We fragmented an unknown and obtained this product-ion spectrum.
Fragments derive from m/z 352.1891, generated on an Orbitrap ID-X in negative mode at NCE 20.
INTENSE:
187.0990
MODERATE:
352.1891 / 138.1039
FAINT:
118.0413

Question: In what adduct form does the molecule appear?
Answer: [M-H]-
Question: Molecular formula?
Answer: C18H23N7O
Question: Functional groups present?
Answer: nitrile; urea; pyridine; piperazine; pyrazole
Question: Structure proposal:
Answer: CCCc1cc(NC(=O)N2CCN(c3ccc(C#N)cn3)CC2)n(C)n1
